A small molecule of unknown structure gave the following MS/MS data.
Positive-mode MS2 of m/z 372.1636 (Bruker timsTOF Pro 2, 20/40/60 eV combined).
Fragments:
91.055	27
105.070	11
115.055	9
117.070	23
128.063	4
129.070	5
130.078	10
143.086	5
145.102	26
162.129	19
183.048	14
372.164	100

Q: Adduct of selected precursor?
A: [M+H]+
Q: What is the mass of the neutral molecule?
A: 371.1555
Q: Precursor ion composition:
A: C21H26NO3S+
Q: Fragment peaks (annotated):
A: 183.048 C9H11O2S+; 162.129 C11H16N+; 145.102 C11H13+; 130.078 C10H10+; 117.070 C9H9+; 115.055 C9H7+; 105.070 C8H9+; 91.055 C7H7+
Q: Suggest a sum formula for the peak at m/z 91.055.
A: C7H7+
Q: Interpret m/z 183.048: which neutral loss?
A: C12H15NO
Q: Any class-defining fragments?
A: 91.055 = benzyl/tropylium
Q: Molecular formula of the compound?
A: C21H25NO3S
Q: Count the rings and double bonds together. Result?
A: 10
Q: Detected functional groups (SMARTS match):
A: amide, sulfone, benzene ring
Q: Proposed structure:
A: c1ccc2c(c1)CC(CC)N(C(=O)Cc1cccc(S(=O)(=O)CC)c1)C2
